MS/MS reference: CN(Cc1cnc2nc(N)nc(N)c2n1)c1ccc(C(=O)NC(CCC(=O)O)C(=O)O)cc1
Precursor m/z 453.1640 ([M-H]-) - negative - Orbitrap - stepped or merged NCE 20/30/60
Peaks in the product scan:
106.066 11 C7H8N-
128.035 3 C5H6NO3-
132.044 23
133.052 4
149.072 11 C8H9N2O-
150.056 7 C8H8NO2-
157.039 4 C7H3N5-
161.072 6 C9H9N2O-
174.066 25 C7H6N6-
191.118 12 C11H15N2O-
234.100 8
235.108 3 C12H15N2O3-
324.120 65
365.183 3 C18H21N8O-
367.151 9
391.162 4 C19H19N8O2-
392.146 4 C19H18N7O3-
409.172 24 C19H21N8O3-
435.151 8 C20H19N8O4-
453.162 100 C20H21N8O5-
